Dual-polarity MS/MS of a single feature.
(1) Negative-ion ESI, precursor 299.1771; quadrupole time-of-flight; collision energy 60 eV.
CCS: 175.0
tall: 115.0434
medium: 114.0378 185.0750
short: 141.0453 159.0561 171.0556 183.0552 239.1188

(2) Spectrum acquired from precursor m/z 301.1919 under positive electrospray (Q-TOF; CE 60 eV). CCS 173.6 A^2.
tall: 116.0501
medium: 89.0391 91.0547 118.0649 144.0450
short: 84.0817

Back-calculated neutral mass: 300.1844 from 299.1771 as [M-H]-, 300.1846 from 301.1919 as [M+H]+.
formula: C18H24N2O2
fragments: from the [M+H]+ precursor, 144.0450 C9H6NO+; 118.0649 C8H8N+; 116.0501 C8H6N+
smiles: CCN(C(=O)c1ccc2[nH]ccc2c1)C1CCOC(C)(C)C1
